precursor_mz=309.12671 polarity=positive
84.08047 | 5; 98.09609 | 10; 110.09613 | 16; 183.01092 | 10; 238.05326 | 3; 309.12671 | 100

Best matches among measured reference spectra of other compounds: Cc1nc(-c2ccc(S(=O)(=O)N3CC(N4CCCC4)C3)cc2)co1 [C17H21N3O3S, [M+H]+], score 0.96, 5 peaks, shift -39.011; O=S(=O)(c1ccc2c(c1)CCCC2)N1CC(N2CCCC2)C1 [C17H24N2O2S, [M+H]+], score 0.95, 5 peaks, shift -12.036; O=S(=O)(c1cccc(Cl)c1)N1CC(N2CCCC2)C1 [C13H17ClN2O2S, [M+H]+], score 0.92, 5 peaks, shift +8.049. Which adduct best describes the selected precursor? [M+H]+. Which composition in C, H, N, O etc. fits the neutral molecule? C15H20N2O3S. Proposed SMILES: c12cc(S(=O)(=O)N3CC(N4CCCC4)C3)ccc1OCC2. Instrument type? Orbitrap ID-X. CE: NCE 20.
